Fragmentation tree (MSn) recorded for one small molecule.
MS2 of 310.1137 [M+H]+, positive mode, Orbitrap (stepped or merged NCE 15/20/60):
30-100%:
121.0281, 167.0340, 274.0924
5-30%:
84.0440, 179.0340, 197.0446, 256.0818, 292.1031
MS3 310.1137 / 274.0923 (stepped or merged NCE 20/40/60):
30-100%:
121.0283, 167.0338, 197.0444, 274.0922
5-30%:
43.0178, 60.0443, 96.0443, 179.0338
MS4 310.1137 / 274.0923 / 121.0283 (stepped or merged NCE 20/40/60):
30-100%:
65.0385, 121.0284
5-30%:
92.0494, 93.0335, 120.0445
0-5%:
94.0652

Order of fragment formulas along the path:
C11H20NO9+, minus H4O2 gives C11H16NO7+
Which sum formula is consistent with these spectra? C11H19NO9. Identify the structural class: Carbohydrates and carbohydrate conjugates. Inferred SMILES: CC(=O)NC1C(O)CC(O)(C(=O)O)OC1C(O)C(O)CO. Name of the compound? N-acetylneuraminic acid. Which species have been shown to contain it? Homo sapiens.
